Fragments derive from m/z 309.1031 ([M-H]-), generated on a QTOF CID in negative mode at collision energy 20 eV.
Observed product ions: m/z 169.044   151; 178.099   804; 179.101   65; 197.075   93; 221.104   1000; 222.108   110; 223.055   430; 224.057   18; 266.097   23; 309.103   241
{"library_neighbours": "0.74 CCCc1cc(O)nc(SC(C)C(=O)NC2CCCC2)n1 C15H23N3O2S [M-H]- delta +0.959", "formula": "C13H18N4O3S", "precursor_ion": "C13H17N4O3S-", "fragments": "223.055 C10H11N2O2S-; 197.075 C9H13N2OS-; 169.044 C7H9N2OS-", "groups": "amide; imide; urea; thioether; pyrimidine", "smiles": "c1(SC(C)C(=O)N2CCNC2=O)nc(O)cc(CCC)n1"}
